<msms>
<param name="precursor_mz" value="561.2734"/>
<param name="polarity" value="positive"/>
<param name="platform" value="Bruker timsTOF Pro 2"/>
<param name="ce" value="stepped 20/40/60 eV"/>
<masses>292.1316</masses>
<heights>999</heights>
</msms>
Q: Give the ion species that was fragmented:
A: [2M+Na]+
Q: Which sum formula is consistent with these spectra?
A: C17H19NO2
